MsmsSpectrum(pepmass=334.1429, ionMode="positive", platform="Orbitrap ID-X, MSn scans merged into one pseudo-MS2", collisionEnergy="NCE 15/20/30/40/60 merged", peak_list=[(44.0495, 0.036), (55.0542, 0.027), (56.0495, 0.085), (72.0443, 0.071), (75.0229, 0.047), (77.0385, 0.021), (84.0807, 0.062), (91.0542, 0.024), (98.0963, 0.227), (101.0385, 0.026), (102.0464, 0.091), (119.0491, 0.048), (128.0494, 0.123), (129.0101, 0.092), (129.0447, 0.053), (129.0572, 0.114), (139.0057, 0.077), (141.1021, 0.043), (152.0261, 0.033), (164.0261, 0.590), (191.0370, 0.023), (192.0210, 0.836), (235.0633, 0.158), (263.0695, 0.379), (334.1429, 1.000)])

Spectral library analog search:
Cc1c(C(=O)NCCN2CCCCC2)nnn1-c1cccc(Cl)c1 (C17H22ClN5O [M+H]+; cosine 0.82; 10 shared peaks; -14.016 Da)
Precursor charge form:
[M+H]+
Possible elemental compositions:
C16H20ClN5O (0.0 ppm), C9H19F4N7S (-0.8 ppm), C14H24FN3OS2 (+3.4 ppm), C13H26ClF2NO2S (+4.6 ppm), C14H19N7OS (-4.7 ppm); 28 CHNOPSFCl formulas within 5 ppm
Which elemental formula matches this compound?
C16H20ClN5O
Losses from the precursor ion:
C4H9N (pyrrolidine) to 263.0695
Enter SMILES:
Cc1c(C(=O)NCCN2CCCC2)nnn1-c1cccc(Cl)c1
